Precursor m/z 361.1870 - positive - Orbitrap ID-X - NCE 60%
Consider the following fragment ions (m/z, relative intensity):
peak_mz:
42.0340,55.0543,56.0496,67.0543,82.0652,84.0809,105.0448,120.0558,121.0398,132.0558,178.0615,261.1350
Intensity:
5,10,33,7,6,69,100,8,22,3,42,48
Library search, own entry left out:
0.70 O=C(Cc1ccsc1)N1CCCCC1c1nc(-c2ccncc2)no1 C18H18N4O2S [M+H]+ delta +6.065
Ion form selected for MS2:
[M+H]+
Anyone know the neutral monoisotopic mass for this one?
360.1798
Formulas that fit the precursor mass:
C18H24N4O4 (-0.1 ppm), C10H26ClFN8O3 (-0.9 ppm), C13H25ClN8O2 (+2.3 ppm), C20H31Cl2F (+2.9 ppm), C16H29N2O5P (-4.7 ppm); 32 CHNOPSFCl formulas within 5 ppm
Formula:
C18H24N4O4
Rings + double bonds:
9
Superclass/class:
Piperidinecarboxylic acids and derivatives
In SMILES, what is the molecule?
CC(C)(C)OC(=O)N1CCC(OCc2nc(-c3ccncc3)no2)CC1
